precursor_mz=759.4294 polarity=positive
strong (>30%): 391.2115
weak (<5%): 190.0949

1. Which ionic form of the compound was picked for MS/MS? [2M+Na]+
2. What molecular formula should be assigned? C21H28N4O2
3. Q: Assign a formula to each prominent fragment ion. 391.2115 C21H28N4NaO2+
4. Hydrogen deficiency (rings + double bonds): 10
5. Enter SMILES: C1CN(C(=O)NC(C)c2ccc3c(c2)CCCC3)CCC1c1nc(C)no1
6. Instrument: Bruker timsTOF Pro 2
7. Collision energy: 60 eV
8. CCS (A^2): 273.3
